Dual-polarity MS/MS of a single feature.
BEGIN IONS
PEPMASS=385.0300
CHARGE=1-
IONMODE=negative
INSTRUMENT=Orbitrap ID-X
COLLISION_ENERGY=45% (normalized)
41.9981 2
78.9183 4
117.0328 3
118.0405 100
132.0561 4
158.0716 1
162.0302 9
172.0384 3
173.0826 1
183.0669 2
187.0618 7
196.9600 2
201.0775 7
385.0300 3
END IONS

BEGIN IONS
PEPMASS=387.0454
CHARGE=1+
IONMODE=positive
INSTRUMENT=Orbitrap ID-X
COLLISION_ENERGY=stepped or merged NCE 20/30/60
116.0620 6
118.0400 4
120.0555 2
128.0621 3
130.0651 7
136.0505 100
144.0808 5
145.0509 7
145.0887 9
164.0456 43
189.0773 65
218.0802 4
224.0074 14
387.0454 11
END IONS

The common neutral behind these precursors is 386.0373 from 385.0300 as [M-H]-; 386.0381 from 387.0454 as [M+H]+.
1. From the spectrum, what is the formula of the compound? C17H15BrN4O2
2. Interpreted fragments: from the [M+H]+ precursor, 224.0074 C10H11BrN+; 189.0773 C9H9N4O+; 145.0887 C10H11N+; 145.0509 C7H5N4+; 130.0651 C9H8N+
3. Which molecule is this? 2-(4-bromophenyl)-4-{3H-imidazo[4,5-b]pyridine-5-carbonyl}morpholine
4. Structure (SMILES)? O=C(c1ccc2[nH]cnc2n1)N1CCOC(c2ccc(Br)cc2)C1
